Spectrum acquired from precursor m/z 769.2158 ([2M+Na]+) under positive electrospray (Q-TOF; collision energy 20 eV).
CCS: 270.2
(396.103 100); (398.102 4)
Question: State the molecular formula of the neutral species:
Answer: C15H23N3O4S2
Question: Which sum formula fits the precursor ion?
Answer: C30H46N6NaO8S4+
